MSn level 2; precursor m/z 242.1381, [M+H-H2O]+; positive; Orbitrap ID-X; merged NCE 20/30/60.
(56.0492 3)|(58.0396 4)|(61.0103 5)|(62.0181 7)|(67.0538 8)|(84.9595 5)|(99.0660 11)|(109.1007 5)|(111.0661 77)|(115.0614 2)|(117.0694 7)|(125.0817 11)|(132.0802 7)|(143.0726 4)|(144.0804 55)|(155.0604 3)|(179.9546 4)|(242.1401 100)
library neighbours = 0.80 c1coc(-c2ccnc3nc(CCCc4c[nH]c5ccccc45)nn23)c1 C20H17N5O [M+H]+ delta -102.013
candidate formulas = C12H21NO5 (-2.3 ppm), C8H17F4N5 (-2.4 ppm), C13H22FNOS (+3.0 ppm)
formula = C12H21NO5
precursor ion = C12H20NO4+
fragments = 67.0538 C5H7+
smiles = COC(=O)C1COC(C)(C)N1C(=O)OC(C)(C)C
